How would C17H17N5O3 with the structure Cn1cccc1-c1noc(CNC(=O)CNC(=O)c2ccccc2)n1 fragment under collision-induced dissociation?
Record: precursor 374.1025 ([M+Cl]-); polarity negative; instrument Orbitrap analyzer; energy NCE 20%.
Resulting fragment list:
  m/z (Th)    rel_int assignment
   71.0244         10
  111.0194          4  C4H3N2O2-
  160.0395         12
  189.0668          3 C10H9N2O2-
  232.0720         10
  338.1253        100 C17H16N5O3-
